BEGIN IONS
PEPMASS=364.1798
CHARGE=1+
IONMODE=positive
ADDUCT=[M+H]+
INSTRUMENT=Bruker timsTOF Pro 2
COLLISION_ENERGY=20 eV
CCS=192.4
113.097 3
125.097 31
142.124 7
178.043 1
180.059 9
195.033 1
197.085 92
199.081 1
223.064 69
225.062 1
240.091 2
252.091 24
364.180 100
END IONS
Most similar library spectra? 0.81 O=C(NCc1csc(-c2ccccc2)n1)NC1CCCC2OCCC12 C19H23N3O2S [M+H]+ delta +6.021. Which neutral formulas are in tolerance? C14H29ClF3N3S (+0.7 ppm), C19H26ClN3O2 (+3.2 ppm), C14H26FN5O3S (-4.2 ppm), C16H26FNO7 (+8.8 ppm), C19H23F2N3O2 (-9.1 ppm); 54 CHNOPSFCl formulas within 10 ppm. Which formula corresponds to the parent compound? C19H26ClN3O2. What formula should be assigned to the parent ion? C19H27ClN3O2+. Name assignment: 1-[1-(3-chlorophenyl)pyrrolidin-3-yl]-3-{[2-(prop-1-en-2-yl)oxolan-3-yl]methyl}urea. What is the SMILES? C1C(NC(=O)NCC2CCOC2C(=C)C)CCN1c1cccc(Cl)c1.
